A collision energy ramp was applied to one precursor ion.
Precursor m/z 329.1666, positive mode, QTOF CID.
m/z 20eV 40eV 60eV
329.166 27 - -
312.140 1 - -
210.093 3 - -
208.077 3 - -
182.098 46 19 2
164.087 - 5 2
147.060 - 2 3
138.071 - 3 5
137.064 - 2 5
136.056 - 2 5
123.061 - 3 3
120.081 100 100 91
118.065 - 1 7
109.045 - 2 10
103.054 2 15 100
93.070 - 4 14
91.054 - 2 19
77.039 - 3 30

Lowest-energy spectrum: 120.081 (C8H10N+) on top. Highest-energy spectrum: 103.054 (C8H7+) on top.
Which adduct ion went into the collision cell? [M+H]+. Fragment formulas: 182.098 C10H13FNO+, 120.081 C8H10N+, 109.045 C7H6F+, 103.054 C8H7+, 93.070 C7H9+, 91.054 C7H7+, 77.039 C6H5+. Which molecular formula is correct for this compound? C19H21FN2O2. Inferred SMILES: O=C(C(N)Cc1ccccc1)N1CCOC(c2cccc(F)c2)C1.
